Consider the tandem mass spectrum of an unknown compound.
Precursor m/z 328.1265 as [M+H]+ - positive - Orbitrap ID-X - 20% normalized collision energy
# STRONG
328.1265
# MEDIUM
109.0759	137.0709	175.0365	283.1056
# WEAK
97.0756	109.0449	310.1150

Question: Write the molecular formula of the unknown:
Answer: C15H16F3N3O2
Question: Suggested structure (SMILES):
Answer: Cc1cc(C)n(CC(=O)NCc2ccccc2OC(F)(F)F)n1
